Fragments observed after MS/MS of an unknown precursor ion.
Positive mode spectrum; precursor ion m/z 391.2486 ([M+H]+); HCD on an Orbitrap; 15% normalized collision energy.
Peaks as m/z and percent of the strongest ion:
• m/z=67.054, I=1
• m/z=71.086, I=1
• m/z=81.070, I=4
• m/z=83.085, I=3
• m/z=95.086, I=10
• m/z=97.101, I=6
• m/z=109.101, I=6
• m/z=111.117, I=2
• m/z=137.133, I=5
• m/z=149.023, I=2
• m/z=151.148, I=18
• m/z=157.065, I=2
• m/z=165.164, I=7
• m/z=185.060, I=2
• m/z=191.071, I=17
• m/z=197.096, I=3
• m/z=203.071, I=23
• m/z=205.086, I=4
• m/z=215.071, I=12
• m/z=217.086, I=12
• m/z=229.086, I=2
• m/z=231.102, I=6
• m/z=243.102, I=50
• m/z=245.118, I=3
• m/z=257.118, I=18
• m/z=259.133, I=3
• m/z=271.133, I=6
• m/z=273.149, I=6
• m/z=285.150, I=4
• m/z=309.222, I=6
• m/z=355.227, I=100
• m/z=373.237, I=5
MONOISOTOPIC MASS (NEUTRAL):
390.2406
What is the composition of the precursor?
C23H35O5+
Fragment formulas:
355.227 C23H31O3+, 257.118 C16H17O3+, 243.102 C15H15O3+, 217.086 C13H13O3+, 215.071 C13H11O3+, 203.071 C12H11O3+, 191.071 C11H11O3+, 151.148 C11H19+
Ion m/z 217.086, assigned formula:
C13H13O3+
Name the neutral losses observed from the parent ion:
H4O2 (two waters) to 355.227
Q: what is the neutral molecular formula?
C23H34O5
Degree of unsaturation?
7
Assign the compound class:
Benzenoids > Benzene and substituted derivatives > Phenoxyacetic acid derivatives
Functional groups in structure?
carboxylic acid; alcohol; benzene ring
Inferred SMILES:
CCCCCC(O)CCC1C(O)CC2Cc3c(cccc3OCC(=O)O)CC21
Best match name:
Treprostinil
